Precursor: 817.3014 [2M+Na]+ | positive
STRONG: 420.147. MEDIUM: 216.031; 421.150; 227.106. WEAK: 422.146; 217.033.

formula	C19H27NO6S
smiles	CC(C)c1cc(C(=O)OCC(=O)NC2CCS(=O)(=O)C2)c(O)c(C(C)C)c1
instrument	Bruker timsTOF Pro 2
collision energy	40 eV
ccs	277.9
